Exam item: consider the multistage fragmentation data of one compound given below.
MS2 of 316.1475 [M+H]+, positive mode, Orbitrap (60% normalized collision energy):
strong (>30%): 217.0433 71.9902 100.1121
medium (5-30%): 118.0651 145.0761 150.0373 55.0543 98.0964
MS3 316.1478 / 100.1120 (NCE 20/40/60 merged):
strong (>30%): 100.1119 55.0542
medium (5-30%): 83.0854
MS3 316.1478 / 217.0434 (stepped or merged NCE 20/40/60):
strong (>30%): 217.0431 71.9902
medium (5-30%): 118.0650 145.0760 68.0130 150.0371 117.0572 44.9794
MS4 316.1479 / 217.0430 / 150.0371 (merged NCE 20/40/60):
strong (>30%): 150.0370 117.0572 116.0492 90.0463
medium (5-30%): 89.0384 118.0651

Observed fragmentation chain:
C17H22N3OS+, minus C11H8N2OS gives C6H14N+
C17H22N3OS+, minus C6H13N gives C11H9N2OS+
Anyone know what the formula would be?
C17H21N3OS
Proposed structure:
Nc1c(-c2ccc(C)cc2)nsc1C(=O)N1CCCC(C)C1
